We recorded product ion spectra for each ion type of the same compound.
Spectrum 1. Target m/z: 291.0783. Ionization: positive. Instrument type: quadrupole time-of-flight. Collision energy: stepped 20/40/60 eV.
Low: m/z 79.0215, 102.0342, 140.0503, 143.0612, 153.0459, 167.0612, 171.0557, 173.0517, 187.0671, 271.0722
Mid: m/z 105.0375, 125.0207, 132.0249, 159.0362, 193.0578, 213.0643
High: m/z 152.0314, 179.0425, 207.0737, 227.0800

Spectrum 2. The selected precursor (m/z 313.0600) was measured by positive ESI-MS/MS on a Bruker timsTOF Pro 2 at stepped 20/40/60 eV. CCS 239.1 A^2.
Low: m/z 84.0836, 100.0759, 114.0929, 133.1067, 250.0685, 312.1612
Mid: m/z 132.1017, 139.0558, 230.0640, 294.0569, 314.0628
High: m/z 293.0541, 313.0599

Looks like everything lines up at 290.0710 from 291.0783 as [M+H]+; 290.0708 from 313.0600 as [M+Na]+ neutral.
{"formula": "C12H13F3N2OS", "fragments": "from the [M+Na]+ precursor, 293.0541 C12H12F2N2NaOS+", "smiles": "CC(CS(C)=O)Nc1cc(C#N)ccc1C(F)(F)F"}
